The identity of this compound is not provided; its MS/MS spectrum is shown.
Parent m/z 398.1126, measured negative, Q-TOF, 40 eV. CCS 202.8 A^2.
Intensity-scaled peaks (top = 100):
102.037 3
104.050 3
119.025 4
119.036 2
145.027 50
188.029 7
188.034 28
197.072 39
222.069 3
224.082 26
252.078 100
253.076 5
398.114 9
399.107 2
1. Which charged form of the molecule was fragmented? [M-H]-
2. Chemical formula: C21H16F3N3O2
3. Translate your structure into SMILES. O=C(NCc1cccc(C(=O)Nc2ccncc2)c1)c1cccc(C(F)(F)F)c1
4. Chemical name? N-({3-[(pyridin-4-yl)carbamoyl]phenyl}methyl)-3-(trifluoromethyl)benzamide
